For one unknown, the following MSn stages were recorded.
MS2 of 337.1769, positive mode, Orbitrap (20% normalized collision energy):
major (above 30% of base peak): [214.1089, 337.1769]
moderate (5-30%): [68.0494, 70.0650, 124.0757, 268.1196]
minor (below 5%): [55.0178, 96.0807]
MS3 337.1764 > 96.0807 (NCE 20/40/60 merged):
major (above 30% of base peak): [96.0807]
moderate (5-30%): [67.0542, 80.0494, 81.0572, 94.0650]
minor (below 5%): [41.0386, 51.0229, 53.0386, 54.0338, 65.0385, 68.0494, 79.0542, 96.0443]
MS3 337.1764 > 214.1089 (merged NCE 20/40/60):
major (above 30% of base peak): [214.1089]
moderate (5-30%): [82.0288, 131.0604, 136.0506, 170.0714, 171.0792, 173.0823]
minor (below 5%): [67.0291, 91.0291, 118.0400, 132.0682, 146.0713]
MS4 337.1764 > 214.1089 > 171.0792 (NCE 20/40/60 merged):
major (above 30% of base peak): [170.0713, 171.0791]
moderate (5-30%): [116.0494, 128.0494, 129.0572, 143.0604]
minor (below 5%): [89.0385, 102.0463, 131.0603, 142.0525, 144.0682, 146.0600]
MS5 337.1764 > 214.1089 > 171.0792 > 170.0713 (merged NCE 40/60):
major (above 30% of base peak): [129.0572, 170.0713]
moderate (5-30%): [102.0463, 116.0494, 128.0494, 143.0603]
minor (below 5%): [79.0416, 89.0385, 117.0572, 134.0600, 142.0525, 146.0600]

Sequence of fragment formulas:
C18H21N6O+ -(C12H11N5O)-> C6H10N+
C18H21N6O+ -(C7H9NO)-> C11H12N5+ -(CH3N2)-> C10H9N3+ -(H)-> C10H8N3+
adduct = [M+H]+
formula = C18H20N6O
smiles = Cc1cc(C)n(-c2ccc(-c3noc(C4CC45CCNC5)n3)cn2)n1
